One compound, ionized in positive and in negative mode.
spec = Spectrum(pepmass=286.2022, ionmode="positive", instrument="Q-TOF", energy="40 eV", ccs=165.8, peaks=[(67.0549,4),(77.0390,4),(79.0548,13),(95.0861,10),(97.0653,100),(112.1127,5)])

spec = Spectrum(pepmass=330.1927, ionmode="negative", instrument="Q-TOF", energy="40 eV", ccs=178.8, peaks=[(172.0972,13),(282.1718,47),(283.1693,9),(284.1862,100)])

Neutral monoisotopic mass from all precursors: 285.1949 from 286.2022 as [M+H]+; 285.1945 from 330.1927 as [M+HCOO]-.
From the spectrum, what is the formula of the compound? C15H27NO4. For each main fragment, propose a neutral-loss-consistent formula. from the [M+H]+ precursor, 112.1127 C7H14N+; 97.0653 C6H9O+; 95.0861 C7H11+; 79.0548 C6H7+; 77.0390 C6H5+. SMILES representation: COCC1(C(=O)NC2CCCCCC2O)CCOCC1.
